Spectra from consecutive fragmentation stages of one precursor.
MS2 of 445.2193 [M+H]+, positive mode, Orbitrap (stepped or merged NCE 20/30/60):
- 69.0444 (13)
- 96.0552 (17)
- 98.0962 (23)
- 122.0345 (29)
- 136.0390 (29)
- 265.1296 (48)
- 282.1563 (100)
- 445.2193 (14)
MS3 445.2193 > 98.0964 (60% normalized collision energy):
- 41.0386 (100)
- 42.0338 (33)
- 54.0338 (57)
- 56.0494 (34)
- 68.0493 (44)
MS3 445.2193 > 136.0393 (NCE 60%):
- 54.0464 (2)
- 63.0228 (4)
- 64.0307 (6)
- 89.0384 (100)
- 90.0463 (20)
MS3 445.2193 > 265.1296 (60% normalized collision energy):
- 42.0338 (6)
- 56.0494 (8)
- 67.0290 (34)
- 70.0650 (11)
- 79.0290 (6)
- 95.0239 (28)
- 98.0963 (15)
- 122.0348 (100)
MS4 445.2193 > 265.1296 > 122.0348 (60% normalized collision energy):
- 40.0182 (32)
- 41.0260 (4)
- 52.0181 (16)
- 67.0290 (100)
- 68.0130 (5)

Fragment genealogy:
C21H29N6O5+ -(C15H17N5O5)-> C6H12N+
C21H29N6O5+ -(C14H23N5O3)-> C7H6NO2+
C21H29N6O5+ -(C9H12N2O2)-> C12H17N4O3+ -(C7H13NO2)-> C5H4N3O+
What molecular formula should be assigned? C21H28N6O5
Structure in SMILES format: CCC(NC(=O)Nc1cnn(CC(=O)N2CC(C)OC(C)C2)c1)c1cccc([N+](=O)[O-])c1
